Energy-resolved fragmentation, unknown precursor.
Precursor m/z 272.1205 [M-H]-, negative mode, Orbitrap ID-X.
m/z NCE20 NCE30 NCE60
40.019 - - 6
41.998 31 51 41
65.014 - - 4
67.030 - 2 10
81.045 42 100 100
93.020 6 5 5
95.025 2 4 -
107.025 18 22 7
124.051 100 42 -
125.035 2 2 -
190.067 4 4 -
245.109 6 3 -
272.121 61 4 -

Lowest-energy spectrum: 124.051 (C5H6N3O-) on top. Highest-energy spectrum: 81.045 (C4H5N2-) on top.
{"fragments": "124.051 C5H6N3O-; 107.025 C5H3N2O-; 81.045 C4H5N2-; 67.030 C3H3N2-; 41.998 CNO-", "formula": "C15H16FN3O", "smiles": "CC1(c2ccc(F)cc2)CC1NC(=O)Cc1ccn[nH]1"}
